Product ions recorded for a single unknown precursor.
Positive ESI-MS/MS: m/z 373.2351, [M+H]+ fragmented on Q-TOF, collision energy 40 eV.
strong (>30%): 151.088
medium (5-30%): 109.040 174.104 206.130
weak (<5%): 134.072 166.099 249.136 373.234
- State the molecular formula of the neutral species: C19H28N6O2
- Write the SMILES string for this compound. C(C)Cn1ncc(C(=O)NCC2CC(OC)CN2c2cc(C)ncn2)c1C
